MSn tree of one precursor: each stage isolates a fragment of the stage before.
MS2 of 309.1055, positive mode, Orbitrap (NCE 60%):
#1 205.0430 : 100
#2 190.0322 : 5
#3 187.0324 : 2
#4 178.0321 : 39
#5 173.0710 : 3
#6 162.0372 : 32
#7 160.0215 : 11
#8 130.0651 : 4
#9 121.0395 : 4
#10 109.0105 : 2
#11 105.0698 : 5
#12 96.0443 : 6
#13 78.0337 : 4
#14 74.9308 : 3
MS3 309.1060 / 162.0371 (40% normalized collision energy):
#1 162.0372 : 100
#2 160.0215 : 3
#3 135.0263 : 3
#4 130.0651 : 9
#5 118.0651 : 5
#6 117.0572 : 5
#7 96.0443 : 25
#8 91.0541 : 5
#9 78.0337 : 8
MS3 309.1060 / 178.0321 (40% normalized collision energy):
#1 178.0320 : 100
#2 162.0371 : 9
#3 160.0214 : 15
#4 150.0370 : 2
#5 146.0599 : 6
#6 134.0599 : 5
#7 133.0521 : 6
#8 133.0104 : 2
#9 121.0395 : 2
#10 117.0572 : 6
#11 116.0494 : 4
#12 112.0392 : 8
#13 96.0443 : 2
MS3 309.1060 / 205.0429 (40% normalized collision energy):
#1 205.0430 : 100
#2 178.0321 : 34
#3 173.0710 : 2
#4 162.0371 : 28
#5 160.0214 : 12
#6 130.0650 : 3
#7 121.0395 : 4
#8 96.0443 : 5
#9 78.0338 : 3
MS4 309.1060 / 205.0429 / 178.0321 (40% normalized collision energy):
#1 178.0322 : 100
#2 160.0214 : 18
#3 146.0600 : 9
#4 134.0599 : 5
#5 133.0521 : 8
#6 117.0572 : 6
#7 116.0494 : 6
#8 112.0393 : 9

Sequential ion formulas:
C18H17N2OS+, minus C9H9NO gives C9H8NS+
C18H17N2OS+, minus C8H8 gives C10H9N2OS+, minus CHN gives C9H8NOS+
Which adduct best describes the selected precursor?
[M+H]+
Based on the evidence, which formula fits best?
C18H16N2OS
Enter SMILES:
CC(NC(=O)c1ccc(-c2cccs2)nc1)c1ccccc1
What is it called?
N-(1-PHENYLETHYL)-6-(THIOPHEN-2-YL)PYRIDINE-3-CARBOXAMIDE
